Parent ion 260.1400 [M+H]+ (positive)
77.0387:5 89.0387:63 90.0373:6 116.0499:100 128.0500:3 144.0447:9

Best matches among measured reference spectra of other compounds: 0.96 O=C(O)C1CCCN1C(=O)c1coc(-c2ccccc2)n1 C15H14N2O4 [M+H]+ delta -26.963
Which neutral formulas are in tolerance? C7H17N9S (-0.2 ppm), C11H18FN3O3 (-1.9 ppm), C14H17N3O2 (+2.5 ppm), C11H21ClF3N (+4.9 ppm), C7H14FN9O (+8.4 ppm); 12 CHNOPSFCl formulas within 10 ppm
State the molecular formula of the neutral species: C14H17N3O2
Major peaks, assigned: 144.0447 C9H6NO+, 116.0499 C8H6N+, 77.0387 C6H5+
Substructures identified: amide, primary amine, benzene ring
Give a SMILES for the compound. c1ccc(-c2nc(C(=O)NCC(C)(C)N)co2)cc1
MS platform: Bruker timsTOF Pro 2
Energy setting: 60 eV
Collision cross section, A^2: 166.3
